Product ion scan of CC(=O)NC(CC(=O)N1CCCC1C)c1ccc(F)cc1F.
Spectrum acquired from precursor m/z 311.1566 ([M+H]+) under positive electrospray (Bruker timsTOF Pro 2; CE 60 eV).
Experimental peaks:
[142.047,100][C7H6F2N+] [139.036,52][C8H5F2+] [119.030,37][C8H4F+] [167.031,17][C9H5F2O+]
[115.036,12][C6H5F2+] [147.036,8] [69.070,7][C5H9+] [86.097,7][C5H12N+]
[99.023,6]
Collision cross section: 171.1
